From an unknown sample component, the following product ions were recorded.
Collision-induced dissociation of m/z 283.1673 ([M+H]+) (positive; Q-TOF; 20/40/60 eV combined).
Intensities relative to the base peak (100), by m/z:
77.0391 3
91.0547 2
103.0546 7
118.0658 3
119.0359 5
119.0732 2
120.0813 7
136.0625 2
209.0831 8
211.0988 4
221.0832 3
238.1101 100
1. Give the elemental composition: C15H18N6
2. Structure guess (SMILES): CN(C)C(CNc1ncnc2[nH]ncc12)c1ccccc1
